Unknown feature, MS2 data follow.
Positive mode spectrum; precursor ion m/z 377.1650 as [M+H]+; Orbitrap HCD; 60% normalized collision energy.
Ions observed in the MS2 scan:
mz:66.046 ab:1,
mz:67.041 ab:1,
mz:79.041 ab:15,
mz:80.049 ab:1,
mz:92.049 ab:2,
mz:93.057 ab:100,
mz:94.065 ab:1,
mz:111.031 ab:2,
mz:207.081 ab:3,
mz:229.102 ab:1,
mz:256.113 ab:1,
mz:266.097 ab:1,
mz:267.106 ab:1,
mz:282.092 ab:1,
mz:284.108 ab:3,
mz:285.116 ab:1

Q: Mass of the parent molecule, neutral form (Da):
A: 376.1576
Q: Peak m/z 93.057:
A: C6H7N+
Q: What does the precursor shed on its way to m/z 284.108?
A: C6H7N
Q: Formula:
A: C26H20N2O
Q: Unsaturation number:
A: 18
Q: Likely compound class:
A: Anthracenes
Q: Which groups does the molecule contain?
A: ketone, benzene ring, pyridine
Q: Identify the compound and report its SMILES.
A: O=C1c2ccccc2C(Cc2ccncc2)(Cc2ccncc2)c2ccccc21
